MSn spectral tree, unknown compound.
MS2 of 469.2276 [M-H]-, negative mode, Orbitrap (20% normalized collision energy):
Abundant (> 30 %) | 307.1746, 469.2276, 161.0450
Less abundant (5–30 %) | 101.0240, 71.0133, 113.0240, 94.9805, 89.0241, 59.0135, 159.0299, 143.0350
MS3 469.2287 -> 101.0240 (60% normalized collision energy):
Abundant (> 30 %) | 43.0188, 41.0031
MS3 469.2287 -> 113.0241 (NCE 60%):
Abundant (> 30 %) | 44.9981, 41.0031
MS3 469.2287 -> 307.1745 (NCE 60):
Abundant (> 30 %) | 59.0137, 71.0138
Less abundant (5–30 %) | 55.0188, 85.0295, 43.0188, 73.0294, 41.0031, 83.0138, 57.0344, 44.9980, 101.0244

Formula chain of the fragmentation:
C20H37O12- -(C16H32O9)-> C4H5O3-
C20H37O12- -(C15H32O9)-> C5H5O3-
C20H37O12- -(C6H10O5)-> C14H27O7-
Question: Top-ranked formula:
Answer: C20H38O12
Question: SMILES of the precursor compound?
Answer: CC(C)CCC(O)CCOC1OC(CO)C(O)C(O)C1OC1OC(CO)C(O)C(O)C1O
